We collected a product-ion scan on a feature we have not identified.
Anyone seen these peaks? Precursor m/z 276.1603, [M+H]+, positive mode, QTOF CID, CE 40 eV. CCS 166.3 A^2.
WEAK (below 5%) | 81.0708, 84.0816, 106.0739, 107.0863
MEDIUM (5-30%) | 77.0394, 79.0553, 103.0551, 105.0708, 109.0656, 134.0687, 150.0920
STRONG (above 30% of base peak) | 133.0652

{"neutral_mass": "275.1521", "precursor_ion": "C16H22NO3+", "fragments": "133.0652 C9H9O+; 105.0708 C8H9+; 79.0553 C6H7+", "diagnostic_ions": "77.0394 = phenyl", "formula": "C16H21NO3", "rdbe": "7", "groups": "carboxylic acid, amide, benzene ring", "smiles": "CCc1ccc(C(=O)NC2(CC(=O)O)CCCC2)cc1"}
